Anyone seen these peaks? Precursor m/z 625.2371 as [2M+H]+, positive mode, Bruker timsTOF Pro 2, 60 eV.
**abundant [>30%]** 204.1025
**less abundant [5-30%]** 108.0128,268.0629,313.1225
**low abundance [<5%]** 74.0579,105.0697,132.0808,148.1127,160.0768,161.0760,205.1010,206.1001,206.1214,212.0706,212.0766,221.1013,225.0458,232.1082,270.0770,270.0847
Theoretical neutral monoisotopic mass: 312.1144. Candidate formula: C14H20N2O4S. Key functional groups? amide, alcohol, sulfonamide, benzene ring. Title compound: 4-[1-(3-hydroxyazetidin-1-yl)-1-oxopropan-2-yl]-N,N-dimethylbenzene-1-sulfonamide. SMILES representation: CC(C(=O)N1CC(O)C1)c1ccc(S(=O)(=O)N(C)C)cc1.
